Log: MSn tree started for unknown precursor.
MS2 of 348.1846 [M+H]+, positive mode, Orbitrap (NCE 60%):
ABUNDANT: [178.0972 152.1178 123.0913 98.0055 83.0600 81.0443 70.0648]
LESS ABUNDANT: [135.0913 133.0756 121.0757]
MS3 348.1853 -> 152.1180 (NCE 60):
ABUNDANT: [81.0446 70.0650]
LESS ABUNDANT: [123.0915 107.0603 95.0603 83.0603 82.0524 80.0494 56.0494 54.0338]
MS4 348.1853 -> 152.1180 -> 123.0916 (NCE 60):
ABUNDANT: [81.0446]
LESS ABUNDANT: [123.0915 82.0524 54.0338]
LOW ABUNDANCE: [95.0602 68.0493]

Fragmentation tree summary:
C17H26N5OS+ -(C9H12N2OS)-> C8H14N3+ -(CH3N)-> C7H11N2+
- Neutral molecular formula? C17H25N5OS
- Putative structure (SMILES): CC(C)(C)n1cncc1C1CCCN(C(=O)NCc2nccs2)C1
